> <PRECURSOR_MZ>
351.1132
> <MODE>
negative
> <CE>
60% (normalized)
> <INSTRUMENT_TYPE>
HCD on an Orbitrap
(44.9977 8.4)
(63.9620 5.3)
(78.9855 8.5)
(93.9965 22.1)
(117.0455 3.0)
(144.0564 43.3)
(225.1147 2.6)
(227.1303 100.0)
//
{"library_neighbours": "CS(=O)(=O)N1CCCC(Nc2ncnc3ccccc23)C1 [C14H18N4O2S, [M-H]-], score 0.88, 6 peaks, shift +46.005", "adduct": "[M+HCOO]-", "formula": "C14H18N4O2S", "fragments": "227.1303 C13H15N4-, 144.0564 C8H6N3-, 93.9965 CH4NO2S-, 78.9855 CH3O2S-, 63.9620 O2S-", "rdbe": "8", "smiles": "CS(=O)(=O)N1CCC(CNc2ncnc3ccccc23)C1"}
